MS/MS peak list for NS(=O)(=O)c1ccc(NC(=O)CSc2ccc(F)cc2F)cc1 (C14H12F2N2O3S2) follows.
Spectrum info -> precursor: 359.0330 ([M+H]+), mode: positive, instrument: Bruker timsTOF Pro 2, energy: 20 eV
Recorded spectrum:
159.0080, 100
156.0114, 43
173.0383, 33
359.0326, 15
161.0032, 6
108.0449, 5
342.0065, 4
92.0493, 3
158.0072, 3
CCS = 183.6
